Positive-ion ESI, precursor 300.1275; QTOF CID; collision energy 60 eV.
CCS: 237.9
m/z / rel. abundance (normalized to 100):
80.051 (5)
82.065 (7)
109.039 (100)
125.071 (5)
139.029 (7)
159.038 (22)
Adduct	[M+H]+
Precursor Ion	C12H16F2N5O2+
Formula	C12H15F2N5O2
Rdbe	7
Groups	amide; urea; pyrazole
Name	1-{1-[1-(difluoromethyl)-5-methyl-1H-pyrazole-3-carbonyl]azetidin-3-yl}imidazolidin-2-one
Smiles	Cc1cc(C(=O)N2CC(N3CCNC3=O)C2)nn1C(F)F
